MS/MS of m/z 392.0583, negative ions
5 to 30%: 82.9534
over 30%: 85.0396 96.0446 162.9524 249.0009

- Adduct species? [M+HCOO]-
- Neutral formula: C14H16Cl2FN3O2
- Identify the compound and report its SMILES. CC(NC(=O)NC1CC(=O)N(C)C1)c1cc(F)c(Cl)cc1Cl
- Best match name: 1-[1-(2,4-dichloro-5-fluorophenyl)ethyl]-3-[(3S)-1-methyl-5-oxopyrrolidin-3-yl]urea
- Which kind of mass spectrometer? Bruker timsTOF Pro 2
- Which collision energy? 40 eV
- Collision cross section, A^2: 200.4
